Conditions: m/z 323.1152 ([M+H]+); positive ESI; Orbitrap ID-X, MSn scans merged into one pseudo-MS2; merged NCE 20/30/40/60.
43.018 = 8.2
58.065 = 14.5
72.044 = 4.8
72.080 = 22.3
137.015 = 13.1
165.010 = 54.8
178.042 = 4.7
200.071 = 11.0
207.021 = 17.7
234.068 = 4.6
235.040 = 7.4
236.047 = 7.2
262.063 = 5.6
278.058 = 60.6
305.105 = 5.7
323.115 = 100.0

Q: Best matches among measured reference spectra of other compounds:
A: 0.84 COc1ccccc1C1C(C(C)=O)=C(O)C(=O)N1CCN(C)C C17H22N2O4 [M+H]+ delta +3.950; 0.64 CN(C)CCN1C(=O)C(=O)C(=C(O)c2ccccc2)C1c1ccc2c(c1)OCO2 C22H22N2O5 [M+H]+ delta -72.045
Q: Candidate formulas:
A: C13H23Cl2F3O (+0.4 ppm), C11H20Cl2N6O (+1.1 ppm), C16H19ClN2O3 (-1.5 ppm), C13H19FO8 (+4.7 ppm); 31 CHNOPSFCl formulas within 5 ppm
Q: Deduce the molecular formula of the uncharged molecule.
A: C16H19ClN2O3
Q: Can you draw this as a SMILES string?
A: CC(=O)C1=C(O)C(=O)N(CCN(C)C)C1c1ccc(Cl)cc1
